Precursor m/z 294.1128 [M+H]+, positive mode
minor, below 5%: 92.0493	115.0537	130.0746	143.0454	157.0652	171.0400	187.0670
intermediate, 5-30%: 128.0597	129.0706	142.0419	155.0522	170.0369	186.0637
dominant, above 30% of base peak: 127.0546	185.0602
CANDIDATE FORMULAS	C18H15NO3 (+1.1 ppm), C12H17F2NO5 (-6.7 ppm), C16H12FN5 (-7.3 ppm), C11H20NO6P (+9.2 ppm), C13H21F2NS2 (-9.6 ppm); 32 CHNOPSFCl formulas within 10 ppm
FORMULA	C18H15NO3
FRAGMENTS	185.0602 C12H9O2+; 170.0369 C11H6O2+; 142.0419 C10H6O+; 129.0706 C10H9+; 127.0546 C10H7+
SMILES	COc1cc2ccccc2cc1C(=O)OCc1ccccn1
INSTRUMENT	Bruker timsTOF Pro 2
COLLISION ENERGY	40 eV
CCS	167.3
